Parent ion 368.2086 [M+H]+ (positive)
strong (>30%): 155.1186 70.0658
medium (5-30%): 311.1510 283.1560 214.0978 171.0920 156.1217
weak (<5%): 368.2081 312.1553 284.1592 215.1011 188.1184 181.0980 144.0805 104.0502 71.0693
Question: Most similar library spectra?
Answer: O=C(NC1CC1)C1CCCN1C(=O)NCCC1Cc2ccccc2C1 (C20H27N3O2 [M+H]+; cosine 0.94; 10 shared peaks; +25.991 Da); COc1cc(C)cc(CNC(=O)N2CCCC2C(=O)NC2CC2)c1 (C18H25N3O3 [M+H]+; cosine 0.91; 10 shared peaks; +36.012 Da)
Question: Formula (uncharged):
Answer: C20H25N5O2
Question: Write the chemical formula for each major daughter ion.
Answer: 283.1560 C16H19N4O+, 214.0978 C12H12N3O+, 171.0920 C11H11N2+, 155.1186 C8H15N2O+, 70.0658 C4H8N+
Question: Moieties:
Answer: amide; urea; benzene ring; pyrrolidine; pyrazole
Question: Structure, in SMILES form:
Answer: O=C(NC1CC1)C1CCCN1C(=O)NCCc1cnn(-c2ccccc2)c1
Question: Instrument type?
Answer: Bruker timsTOF Pro 2
Question: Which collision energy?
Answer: 20/40/60 eV combined
Question: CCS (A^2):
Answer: 180.1
